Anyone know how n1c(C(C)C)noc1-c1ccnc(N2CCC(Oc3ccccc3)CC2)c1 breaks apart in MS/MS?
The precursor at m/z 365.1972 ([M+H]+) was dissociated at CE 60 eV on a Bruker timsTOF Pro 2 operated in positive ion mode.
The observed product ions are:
STRONG [above 30% of base peak]: 133.0402	175.0619 [C8H7N4O+]	132.0677 [C8H8N2+]	131.0608 [C8H7N2+]	201.0775 [C10H9N4O+]	106.0530 [C6H6N2+]	146.0354 [C7H4N3O+]	78.0344 [C5H4N+] | MEDIUM [5-30%]: 160.0998 [C10H12N2+]	159.0635	105.0469 [C6H5N2+]	189.0778 [C9H9N4O+]	187.0619 [C9H7N4O+]	118.0468	174.0667 [C9H8N3O+]	120.0647
CCS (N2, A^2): 201.3
